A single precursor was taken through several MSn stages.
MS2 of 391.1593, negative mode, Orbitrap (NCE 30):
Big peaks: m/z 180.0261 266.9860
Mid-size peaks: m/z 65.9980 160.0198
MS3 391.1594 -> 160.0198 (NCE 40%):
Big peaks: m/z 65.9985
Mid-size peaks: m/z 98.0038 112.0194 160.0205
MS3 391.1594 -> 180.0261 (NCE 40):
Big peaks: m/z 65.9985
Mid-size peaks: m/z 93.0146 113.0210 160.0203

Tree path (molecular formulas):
C19H21F2N4O3- -(C10H17N3O2)-> C9H4F2NO-
{"adduct": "[M-H]-", "formula": "C19H22F2N4O3", "smiles": "CC(C)C(=O)N1CCN(C(=O)NCc2cc(-c3ccc(F)cc3F)on2)CC1"}
